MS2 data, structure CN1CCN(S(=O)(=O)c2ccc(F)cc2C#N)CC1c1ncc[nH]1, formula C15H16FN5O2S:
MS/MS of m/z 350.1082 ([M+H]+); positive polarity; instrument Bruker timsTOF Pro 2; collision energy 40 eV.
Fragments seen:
strong (above 30% of base peak): m/z 97.0768
medium (5-30%): m/z 69.0451 175.0677 201.0832 282.0707
weak (below 5%): m/z 82.0528 96.0690 177.0829
Collision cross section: 172.7
